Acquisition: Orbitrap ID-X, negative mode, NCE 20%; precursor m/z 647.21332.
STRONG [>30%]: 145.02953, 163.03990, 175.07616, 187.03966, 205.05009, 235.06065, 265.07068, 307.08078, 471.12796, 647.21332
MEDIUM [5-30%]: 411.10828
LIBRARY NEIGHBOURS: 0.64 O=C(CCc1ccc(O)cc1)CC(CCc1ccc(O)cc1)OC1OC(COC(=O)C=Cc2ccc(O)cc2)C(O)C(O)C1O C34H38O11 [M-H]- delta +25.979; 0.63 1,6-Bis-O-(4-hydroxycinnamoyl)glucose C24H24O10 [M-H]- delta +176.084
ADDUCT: [M-H]-
FORMULA: C35H36O12
FRAGMENTS: 471.12796 C24H23O10-; 307.08078 C15H15O7-; 265.07068 C13H13O6-; 235.06065 C12H11O5-; 187.03966 C11H7O3-; 175.07616 C11H11O2-; 163.03990 C9H7O3-; 145.02953 C9H5O2-
DIAGNOSTIC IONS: 163.03990 = coumarate
GROUPS: ester; phenol; alcohol; benzene ring
NAME: feroxin B
SMILES: CC1CC(OC2OC(COC(=O)C=Cc3ccc(O)cc3)C(OC(=O)C=Cc3ccc(O)cc3)C(O)C2O)Cc2cc(O)cc(O)c21
